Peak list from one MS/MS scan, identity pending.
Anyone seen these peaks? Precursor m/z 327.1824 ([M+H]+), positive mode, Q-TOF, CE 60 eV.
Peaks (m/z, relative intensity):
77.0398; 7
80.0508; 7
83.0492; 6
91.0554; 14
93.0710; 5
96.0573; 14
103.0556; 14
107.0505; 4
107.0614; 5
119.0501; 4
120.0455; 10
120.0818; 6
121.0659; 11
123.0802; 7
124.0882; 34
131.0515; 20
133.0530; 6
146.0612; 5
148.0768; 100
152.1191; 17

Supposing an [M+H]+ ion, M works out to 327.1824 - 1.0073 = 326.1751 Da.
33 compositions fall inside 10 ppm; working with C18H22N4O2 (+2.6 ppm; RDBE 10).
Explained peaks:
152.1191 C8H14N3+, loss of C10H9NO2
148.0768 C9H10NO+, loss of C9H13N3O
131.0515 C9H7O+, loss of C9H16N4O
124.0882 C6H10N3+, loss of C12H13NO2
103.0556 C8H7+, loss of C10H16N4O2
These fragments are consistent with N-(5-cyclopropyl-1-ethyl-1H-pyrazol-3-yl)-2,3,4,5-tetrahydro-1,4-benzoxazepine-5-carboxamide, C18H22N4O2 (CCn1nc(NC(=O)C2NCCOc3ccccc32)cc1C1CC1).
